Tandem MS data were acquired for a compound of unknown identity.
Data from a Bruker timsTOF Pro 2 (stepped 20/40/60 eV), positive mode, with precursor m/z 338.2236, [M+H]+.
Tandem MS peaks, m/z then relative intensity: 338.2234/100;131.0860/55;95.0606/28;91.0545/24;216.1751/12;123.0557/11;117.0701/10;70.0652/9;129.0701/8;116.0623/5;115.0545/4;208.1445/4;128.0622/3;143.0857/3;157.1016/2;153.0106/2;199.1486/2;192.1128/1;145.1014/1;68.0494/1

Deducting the [M+H]+ adduct from the precursor gives 338.2236 - 1.0073 = 337.2163 Da.
Candidate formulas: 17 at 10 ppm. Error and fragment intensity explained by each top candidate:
C18H28FN3O2 -0.7 ppm, 98%
C21H27N3O +2.7 ppm, 98%
C18H31N3OS -7.3 ppm, 98%
Tied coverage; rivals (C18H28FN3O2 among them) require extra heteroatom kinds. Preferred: C21H27N3O, +2.7 ppm, RDBE 10.
Candidate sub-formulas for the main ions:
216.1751 C15H22N+, loss of C6H6N2O
131.0860 C10H11+, loss of C11H17N3O
123.0557 C6H7N2O+, loss of C15H21N
95.0606 C5H7N2+, loss of C16H21NO
91.0545 C7H7+, loss of C14H21N3O; benzyl/tropylium
Cleaved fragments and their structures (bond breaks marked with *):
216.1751 *N1CCCC1CC1CCCc2ccccc21
131.0860 *C1CCCc2ccccc21
123.0557 *C(=O)Cc1cnn(C)c1
95.0606 *Cc1cnn(C)c1
Pretty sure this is 2-(1-methyl-1H-pyrazol-4-yl)-1-{2-[(1,2,3,4-tetrahydronaphthalen-1-yl)methyl]pyrrolidin-1-yl}ethan-1-one, C21H27N3O, SMILES Cn1cc(CC(=O)N2CCCC2CC2CCCc3ccccc32)cn1.
